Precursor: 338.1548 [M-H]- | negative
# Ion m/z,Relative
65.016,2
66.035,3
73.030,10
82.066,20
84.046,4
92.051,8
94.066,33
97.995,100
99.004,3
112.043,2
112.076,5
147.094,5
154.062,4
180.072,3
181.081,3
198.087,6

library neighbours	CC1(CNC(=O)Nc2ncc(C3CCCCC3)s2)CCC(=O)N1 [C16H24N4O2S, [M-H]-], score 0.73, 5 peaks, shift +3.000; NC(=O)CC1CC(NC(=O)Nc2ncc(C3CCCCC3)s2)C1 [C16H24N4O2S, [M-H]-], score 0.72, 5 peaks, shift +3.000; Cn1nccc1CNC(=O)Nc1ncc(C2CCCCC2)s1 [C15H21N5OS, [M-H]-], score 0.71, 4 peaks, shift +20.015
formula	C16H25N3O3S
fragments	112.076 C6H10NO-; 99.004 C3H3N2S-; 97.995 C3H2N2S-; 94.066 C6H8N-; 92.051 C6H6N-; 84.046 C4H6NO-; 82.066 C5H8N-; 73.030 C3H5O2-
smiles	CC(O)C1CN(C(=O)Nc2ncc(C3CCCCC3)s2)CCO1
instrument	Bruker timsTOF Pro 2
collision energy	60 eV
ccs	189.6
